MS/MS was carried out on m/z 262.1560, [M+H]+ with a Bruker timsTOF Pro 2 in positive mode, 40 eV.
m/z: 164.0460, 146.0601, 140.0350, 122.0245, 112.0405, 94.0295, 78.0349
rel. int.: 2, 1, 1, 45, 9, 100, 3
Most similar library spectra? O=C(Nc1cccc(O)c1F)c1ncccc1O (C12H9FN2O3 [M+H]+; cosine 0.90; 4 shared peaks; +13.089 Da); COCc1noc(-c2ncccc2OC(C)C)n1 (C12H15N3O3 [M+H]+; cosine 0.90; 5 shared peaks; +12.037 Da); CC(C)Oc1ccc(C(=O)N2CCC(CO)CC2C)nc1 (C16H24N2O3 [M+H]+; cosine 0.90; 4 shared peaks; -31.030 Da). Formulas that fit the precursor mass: C14H19N3O2 (+3.8 ppm), C9H20ClN7 (+7.1 ppm), C9H19F4N3O (+8.8 ppm); 9 CHNOPSFCl formulas within 10 ppm. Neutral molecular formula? C14H19N3O2. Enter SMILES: CC(C)Oc1cccnc1-c1nc(C(C)(C)C)no1.
